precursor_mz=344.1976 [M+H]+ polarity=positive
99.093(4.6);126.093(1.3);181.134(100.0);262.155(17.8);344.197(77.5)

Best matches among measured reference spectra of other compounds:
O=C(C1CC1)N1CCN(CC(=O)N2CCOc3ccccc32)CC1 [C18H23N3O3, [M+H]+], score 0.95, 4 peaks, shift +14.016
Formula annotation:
C19H25N3O3
Label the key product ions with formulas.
262.155 C14H20N3O2+, 181.134 C10H17N2O+, 99.093 C5H11N2+
Structure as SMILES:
O=C(C1CCC1)N1CCN(CC(=O)N2CCOc3ccccc32)CC1
Which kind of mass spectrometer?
Bruker timsTOF Pro 2
Which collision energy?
20 eV
CCS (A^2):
190.1
